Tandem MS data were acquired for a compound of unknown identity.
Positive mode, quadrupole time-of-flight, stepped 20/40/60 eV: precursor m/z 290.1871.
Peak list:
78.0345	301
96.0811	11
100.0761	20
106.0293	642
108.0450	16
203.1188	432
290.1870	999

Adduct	[M+H]+
Formula	C16H23N3O2
Smiles	O=C(c1cccnc1)N1CCC(CN2CCOCC2)CC1
